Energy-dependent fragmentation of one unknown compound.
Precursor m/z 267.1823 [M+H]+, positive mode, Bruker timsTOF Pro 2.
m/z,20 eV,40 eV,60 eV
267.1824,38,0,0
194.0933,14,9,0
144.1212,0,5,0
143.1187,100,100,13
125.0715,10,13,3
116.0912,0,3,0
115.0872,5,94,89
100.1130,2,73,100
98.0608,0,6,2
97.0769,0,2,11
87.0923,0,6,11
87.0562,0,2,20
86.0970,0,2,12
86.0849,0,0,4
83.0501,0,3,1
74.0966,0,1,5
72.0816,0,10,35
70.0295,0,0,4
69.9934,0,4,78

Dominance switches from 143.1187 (C7H15N2O+) to 100.1130 (C6H14N+) across the collision energy range.
Q: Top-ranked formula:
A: C13H22N4O2
Q: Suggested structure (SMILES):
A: CCN(CC)CCNC(=O)c1nnc(C2(C)CC2)o1
Q: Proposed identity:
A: N-[2-(diethylamino)ethyl]-5-(1-methylcyclopropyl)-1,3,4-oxadiazole-2-carboxamide
